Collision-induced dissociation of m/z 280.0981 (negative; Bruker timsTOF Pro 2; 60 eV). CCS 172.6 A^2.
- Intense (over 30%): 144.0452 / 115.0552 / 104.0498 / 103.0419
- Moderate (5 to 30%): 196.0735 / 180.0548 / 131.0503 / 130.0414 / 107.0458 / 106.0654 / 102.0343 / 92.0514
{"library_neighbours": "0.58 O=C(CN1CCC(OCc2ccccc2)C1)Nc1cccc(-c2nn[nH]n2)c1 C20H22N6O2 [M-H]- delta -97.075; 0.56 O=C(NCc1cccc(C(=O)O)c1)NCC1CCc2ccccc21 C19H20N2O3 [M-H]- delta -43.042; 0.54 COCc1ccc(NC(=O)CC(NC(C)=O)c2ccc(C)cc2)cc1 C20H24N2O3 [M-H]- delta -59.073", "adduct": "[M-H]-", "formula": "C17H15NO3", "precursor_ion": "C17H14NO3-", "fragments": "144.0452 C9H6NO-; 131.0503 C9H7O-; 115.0552 C9H7-; 106.0654 C7H8N-; 104.0498 C7H6N-", "groups": "carboxylic acid, amide, benzene ring", "smiles": "Cc1ccc(NC(=O)C2Cc3ccccc32)cc1C(=O)O"}
